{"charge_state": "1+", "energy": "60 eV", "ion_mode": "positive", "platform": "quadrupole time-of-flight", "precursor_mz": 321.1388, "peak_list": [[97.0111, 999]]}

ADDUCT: [M+H]+
NEUTRAL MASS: 320.1307
PRECURSOR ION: C15H21N4O2S+
FRAGMENTS: 97.0111 C5H5S+
FORMULA: C15H20N4O2S
RDBE: 8
GROUPS: amide; tertiary amine; piperazine; thiophene
SMILES: Cc1noc(CCC(=O)N2CCN(Cc3cccs3)CC2)n1
